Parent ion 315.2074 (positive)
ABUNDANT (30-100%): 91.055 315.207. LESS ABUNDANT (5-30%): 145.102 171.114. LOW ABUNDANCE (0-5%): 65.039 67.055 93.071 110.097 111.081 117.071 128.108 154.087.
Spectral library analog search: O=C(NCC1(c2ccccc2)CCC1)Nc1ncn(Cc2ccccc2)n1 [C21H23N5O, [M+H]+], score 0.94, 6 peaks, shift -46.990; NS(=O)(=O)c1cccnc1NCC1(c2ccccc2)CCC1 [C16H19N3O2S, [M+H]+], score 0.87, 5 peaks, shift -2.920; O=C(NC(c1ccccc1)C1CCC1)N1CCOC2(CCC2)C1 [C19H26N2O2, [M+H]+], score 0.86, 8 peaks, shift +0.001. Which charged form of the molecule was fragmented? [M+H]+. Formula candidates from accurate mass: C14H29F3N2S (-0.7 ppm), C19H26N2O2 (+2.2 ppm), C9H27FN8OS (-3.6 ppm); 18 CHNOPSFCl formulas within 10 ppm. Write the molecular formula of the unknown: C19H26N2O2. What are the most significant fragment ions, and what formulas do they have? 171.114 C8H15N2O2+; 154.087 C8H12NO2+; 145.102 C11H13+; 128.108 C7H14NO+; 91.055 C7H7+; 67.055 C5H7+. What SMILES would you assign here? O=C(NC(c1ccccc1)C1CCC1)N1CCC2(CCOC2)C1. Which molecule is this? N-[cyclobutyl(phenyl)methyl]-2-oxa-7-azaspiro[4.4]nonane-7-carboxamide. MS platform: Bruker timsTOF Pro 2. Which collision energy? stepped 20/40/60 eV. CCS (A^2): 180.2.
